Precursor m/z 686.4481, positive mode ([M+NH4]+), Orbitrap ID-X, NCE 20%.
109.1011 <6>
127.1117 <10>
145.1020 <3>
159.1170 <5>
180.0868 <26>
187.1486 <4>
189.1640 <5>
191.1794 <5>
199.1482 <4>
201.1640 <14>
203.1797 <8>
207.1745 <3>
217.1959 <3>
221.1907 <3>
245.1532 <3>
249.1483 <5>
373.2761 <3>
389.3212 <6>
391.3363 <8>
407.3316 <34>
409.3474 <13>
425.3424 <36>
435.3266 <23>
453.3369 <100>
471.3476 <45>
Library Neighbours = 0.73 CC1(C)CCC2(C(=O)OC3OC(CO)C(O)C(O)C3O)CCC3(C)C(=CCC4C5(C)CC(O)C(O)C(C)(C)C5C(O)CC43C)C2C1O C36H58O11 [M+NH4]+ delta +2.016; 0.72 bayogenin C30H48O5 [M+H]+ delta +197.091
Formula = C36H60O11
Fragments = 471.3476 C30H47O4+; 453.3369 C30H45O3+; 435.3266 C30H43O2+; 425.3424 C29H45O2+; 409.3474 C29H45O+; 407.3316 C29H43O+; 201.1640 C15H21+; 127.1117 C8H15O+
Class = Prenol lipids / Terpene glycosides
Smiles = C(CC(C)C1CCC2(C)C3CCC4C(C)(C(=O)OC5OC(CO)C(O)C(O)C5O)C(O)CC(O)C45CC35CCC12C)C(O)C(C)(C)O
